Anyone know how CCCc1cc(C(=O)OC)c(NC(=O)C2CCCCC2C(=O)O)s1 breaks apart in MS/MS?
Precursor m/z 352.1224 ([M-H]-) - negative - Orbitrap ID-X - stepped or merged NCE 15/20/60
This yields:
132.0444 5 C8H6NO-
135.9852 4 C6H2NOS-
136.9930 60 C6H3NOS-
139.0213 4 C7H7OS-
153.0546 20 C8H9O3-
166.0319 100 C8H8NOS-
171.0474 3 C8H11O2S-
198.0580 94 C9H12NO2S-
352.1205 5 C17H22NO5S-
